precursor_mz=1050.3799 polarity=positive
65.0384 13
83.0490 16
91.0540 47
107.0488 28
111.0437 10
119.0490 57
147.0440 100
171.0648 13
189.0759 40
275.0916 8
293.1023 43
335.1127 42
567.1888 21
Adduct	[M+NH4]+
Neutral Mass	1032.3475
Formula	C49H60O24
Precursor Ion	C49H64NO24+
Fragments	147.0440 C9H7O2+, 119.0490 C8H7O+, 91.0540 C7H7+
Rdbe	20
Class	Flavonoid glycosides
Smiles	CC(=O)OC1C(OC2C(C)OC(Oc3cc(O)c(C4OCC(O)C(O)C4OC4OC(C)C(O)C(O)C4O)c(O)c3C(=O)CCc3ccc(O)cc3)C(OC(=O)C=Cc3ccc(O)cc3)C2O)OC(C)C(O)C1O
Instrument	Orbitrap ID-X
Collision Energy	stepped or merged NCE 15/20/60
